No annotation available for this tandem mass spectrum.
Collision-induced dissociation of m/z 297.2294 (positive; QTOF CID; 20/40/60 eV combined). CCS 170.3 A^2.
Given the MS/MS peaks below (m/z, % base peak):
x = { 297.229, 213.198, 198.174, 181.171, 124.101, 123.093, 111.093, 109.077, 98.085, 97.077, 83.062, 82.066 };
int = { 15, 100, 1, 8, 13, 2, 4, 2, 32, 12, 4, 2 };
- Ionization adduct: [M+H]+
- Neutral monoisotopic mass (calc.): 296.2212
- Which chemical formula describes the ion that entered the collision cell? C15H29N4O2+
- Identify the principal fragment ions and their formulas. 213.198 C12H25N2O+, 181.171 C11H21N2+, 124.101 C7H12N2+, 111.093 C6H11N2+, 98.085 C5H10N2+, 97.077 C5H9N2+, 83.062 C4H7N2+
- Lost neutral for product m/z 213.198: C3H4N2O
- MolecularFormula: C15H28N4O2
- Unsaturation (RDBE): 4
- Structural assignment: CCC(C)C(CN1CCN(C)C(c2nc(C)no2)C1)OC
- Compound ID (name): 4-(2-methoxy-3-methylpentyl)-1-methyl-2-(3-methyl-1,2,4-oxadiazol-5-yl)piperazine
